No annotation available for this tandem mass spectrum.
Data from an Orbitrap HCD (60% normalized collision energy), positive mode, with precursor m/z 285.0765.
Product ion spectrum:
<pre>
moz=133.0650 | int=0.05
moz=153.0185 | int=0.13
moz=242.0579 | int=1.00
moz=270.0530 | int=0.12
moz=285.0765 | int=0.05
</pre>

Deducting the [M+H]+ adduct from the precursor gives 285.0765 - 1.0073 = 284.0692 Da.
Even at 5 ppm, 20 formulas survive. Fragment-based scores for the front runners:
C8H14ClFN4O4 +1.6 ppm, 90%
C7H14FN4O5P +2.2 ppm, 90%
C16H12O5 +2.6 ppm, 100%
C14H14F2O2S +3.4 ppm, 100%
Tie-break: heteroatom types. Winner C16H12O5 (+2.6 ppm, RDBE 11); runner-up C14H14F2O2S needs more element kinds.
Peak-by-peak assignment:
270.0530 C15H10O5+, loss of a methyl radical (CH3)
242.0579 C14H10O4+, loss of C2H3O
153.0185 C7H5O4+, loss of C9H8O; flavonoid A-ring RDA ion (1,3A+)
Cleaved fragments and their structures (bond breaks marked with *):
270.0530 *Oc1ccc(-c2cc(=O)c3c(O)cc(O)cc3o2)cc1
Answer: acacetin; C16H12O5; COc1ccc(-c2cc(=O)c3c(O)cc(O)cc3o2)cc1
What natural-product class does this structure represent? Shikimates and Phenylpropanoids > Flavonoids
